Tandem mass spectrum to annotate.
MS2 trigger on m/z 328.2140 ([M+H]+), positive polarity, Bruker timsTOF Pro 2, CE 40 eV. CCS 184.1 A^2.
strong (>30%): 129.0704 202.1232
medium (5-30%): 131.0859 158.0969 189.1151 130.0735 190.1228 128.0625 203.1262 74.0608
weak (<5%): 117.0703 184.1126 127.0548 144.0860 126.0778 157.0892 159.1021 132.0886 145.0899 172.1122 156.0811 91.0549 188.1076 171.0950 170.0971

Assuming [M+H]+, what neutral mass results? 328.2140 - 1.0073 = 327.2067 Da.
With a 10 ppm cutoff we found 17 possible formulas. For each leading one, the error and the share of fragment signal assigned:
C15H26FN5O2 -1.0 ppm, 23%
C18H25N5O +2.5 ppm, 83%
C16H30N3O2P -2.6 ppm, 14%
C15H29N5OS -7.8 ppm, 14%
C11H30N5O4P +9.7 ppm, 24%
Scoring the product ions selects C18H25N5O (mass error +2.5 ppm, RDBE 9).
Can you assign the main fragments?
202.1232 C13H16NO+, loss of C5H10N4
190.1228 C12H16NO+, loss of C6H10N4
189.1151 C10H13N4+, loss of C8H13NO
158.0969 C11H12N+, loss of C7H14N4O
131.0859 C10H11+, loss of C8H15N5O
129.0704 C10H9+, loss of C8H17N5O
128.0625 C10H8+, loss of C8H18N5O
117.0703 C9H9+, loss of C9H17N5O
74.0608 C3H8NO+, loss of C15H18N4
Matched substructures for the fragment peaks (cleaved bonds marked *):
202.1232 *CN1CCOC2(CCc3ccccc32)C1
190.1228 *N1CCOC2(CCc3ccccc32)C1
131.0859 *CC1(*)CCc2ccccc21
129.0704 *CC1(*)CCc2ccccc21
Taken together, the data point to 4'-[(1-tert-butyl-1H-1,2,3,4-tetrazol-5-yl)methyl]-2,3-dihydrospiro[indene-1,2'-morpholine] (C18H25N5O; CC(C)(C)n1nnnc1CN1CCOC2(CCc3ccccc32)C1).
